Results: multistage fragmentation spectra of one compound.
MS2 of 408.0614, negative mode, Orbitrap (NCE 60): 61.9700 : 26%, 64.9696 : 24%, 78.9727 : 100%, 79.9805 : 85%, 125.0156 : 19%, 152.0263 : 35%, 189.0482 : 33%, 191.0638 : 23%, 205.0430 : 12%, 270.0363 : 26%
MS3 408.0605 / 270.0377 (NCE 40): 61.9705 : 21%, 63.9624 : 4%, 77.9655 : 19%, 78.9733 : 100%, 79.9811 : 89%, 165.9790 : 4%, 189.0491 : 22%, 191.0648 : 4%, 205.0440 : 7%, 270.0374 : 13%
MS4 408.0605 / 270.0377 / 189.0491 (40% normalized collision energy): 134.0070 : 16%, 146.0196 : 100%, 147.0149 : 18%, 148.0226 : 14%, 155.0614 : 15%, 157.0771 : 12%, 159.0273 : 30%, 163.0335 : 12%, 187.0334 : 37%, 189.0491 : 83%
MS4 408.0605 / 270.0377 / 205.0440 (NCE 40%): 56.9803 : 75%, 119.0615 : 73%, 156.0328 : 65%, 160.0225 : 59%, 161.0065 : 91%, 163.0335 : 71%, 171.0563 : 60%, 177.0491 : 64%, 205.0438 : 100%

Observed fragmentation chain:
C18H19ClN3O2S2-, minus C8H7Cl gives C10H12N3O2S2-, minus H3NO2S gives C10H9N2S-
Q: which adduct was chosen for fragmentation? [M-H]-. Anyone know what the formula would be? C18H20ClN3O2S2. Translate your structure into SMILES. Cc1cc(-c2c(C)sc(C)c2S(=O)(=O)NCCc2ccc(Cl)cc2)n[nH]1. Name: N-[2-(4-CHLOROPHENYL)ETHYL]-2,5-DIMETHYL-4-(3-METHYL-1H-PYRAZOL-5-YL)THIOPHENE-3-SULFONAMIDE.
